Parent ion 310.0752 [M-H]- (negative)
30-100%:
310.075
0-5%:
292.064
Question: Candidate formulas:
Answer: C17H14ClN3O (-0.2 ppm), C15H10FN5O2 (+2.0 ppm), C11H15F2NO7 (+2.6 ppm), C15H18FNOS2 (+3.5 ppm); 25 CHNOPSFCl formulas within 5 ppm
Question: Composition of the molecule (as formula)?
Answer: C17H14ClN3O
Question: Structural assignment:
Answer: c1(-n2cccn2)ccc(C(=O)Nc2cccc(Cl)c2C)cc1
Question: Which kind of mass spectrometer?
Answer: Orbitrap ID-X
Question: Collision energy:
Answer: NCE 20%
